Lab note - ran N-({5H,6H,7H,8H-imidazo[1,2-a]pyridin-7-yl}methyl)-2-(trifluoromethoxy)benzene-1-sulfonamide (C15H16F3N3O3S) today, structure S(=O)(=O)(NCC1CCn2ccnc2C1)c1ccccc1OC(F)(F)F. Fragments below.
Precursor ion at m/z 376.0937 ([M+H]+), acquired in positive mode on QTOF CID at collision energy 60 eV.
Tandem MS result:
data = [(81.046,2),(83.061,5,"C4H7N2+"),(106.053,4,"C6H6N2+"),(107.061,5,"C6H7N2+"),(119.061,4),(121.077,100),(133.077,3),(135.092,3,"C8H11N2+"),(150.104,3)]
